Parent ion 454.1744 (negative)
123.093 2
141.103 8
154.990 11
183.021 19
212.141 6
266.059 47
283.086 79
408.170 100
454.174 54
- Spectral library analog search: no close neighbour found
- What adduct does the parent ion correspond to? [M+HCOO]-
- Possible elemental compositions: C24H22F3N3 (-0.9 ppm), C20H28ClN3O4 (-1.6 ppm), C15H28ClF4N3O3 (+1.6 ppm), C18H33ClFN3S2 (-6.5 ppm), C15H25F6N3O3 (-9.3 ppm); 109 CHNOPSFCl formulas within 10 ppm
- What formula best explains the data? C20H28ClN3O4
- Assign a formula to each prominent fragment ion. 408.170 C20H27ClN3O4-; 283.086 C13H16ClN2O3-; 266.059 C13H13ClNO3-; 154.990 C7H4ClO2-; 141.103 C7H13N2O-
- Structure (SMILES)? O=C(CCNC(=O)NC1CCCCC1)NCCc1cc(Cl)c2c(c1)OCCO2
- MS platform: Bruker timsTOF Pro 2
- Which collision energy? 20/40/60 eV combined
- CCS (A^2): 203.3
